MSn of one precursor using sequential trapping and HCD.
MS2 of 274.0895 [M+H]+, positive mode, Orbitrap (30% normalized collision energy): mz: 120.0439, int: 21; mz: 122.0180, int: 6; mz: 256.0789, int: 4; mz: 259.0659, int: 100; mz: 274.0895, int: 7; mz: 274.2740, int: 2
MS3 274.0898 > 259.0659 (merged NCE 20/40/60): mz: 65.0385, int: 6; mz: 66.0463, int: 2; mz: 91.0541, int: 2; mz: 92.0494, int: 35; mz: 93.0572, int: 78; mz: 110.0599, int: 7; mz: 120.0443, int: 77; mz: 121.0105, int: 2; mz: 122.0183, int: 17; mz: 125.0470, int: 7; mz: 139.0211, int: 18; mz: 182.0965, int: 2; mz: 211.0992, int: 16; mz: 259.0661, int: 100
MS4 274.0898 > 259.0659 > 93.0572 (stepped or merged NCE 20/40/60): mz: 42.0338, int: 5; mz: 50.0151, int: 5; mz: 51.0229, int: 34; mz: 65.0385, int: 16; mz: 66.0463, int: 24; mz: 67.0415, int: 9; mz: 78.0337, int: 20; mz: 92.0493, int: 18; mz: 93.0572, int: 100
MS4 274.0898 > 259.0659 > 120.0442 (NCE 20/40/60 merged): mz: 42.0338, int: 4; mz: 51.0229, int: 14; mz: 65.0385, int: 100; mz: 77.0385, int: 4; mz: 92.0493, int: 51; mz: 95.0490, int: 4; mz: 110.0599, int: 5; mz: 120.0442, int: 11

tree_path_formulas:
C15H16NO2S+ -(CH3)-> C14H13NO2S+ -(C8H6O2S)-> C6H7N+
C15H16NO2S+ -(CH3)-> C14H13NO2S+ -(C7H7OS)-> C7H6NO+
Formula: C15H15NO2S
Smiles: Cc1ccc(C(=O)Cc2ccc([S+](C)[O-])cc2)cn1
